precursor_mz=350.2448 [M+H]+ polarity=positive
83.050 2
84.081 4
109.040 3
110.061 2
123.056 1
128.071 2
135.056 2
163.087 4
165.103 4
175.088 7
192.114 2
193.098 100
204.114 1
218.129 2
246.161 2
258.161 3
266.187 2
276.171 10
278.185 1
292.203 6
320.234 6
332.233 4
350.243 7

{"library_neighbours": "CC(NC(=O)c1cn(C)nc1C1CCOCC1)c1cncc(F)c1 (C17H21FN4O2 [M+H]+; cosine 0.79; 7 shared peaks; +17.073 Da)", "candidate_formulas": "C18H36ClNO3 (-2.4 ppm), C19H31N3O3 (+2.8 ppm), C19H31F4N (-5.0 ppm), C16H33ClFN5 (-9.5 ppm); 17 CHNOPSFCl formulas within 10 ppm", "formula": "C19H31N3O3", "neutral_losses": "CH2O (formaldehyde) to 320.234", "groups": "amide; piperidine; pyrazole", "smiles": "CC(C)COC1CCN(C(=O)c2cc(C3CCOCC3)nn2C)CC1", "instrument": "Bruker timsTOF Pro 2", "collision_energy": "40 eV", "ccs": "197.3"}
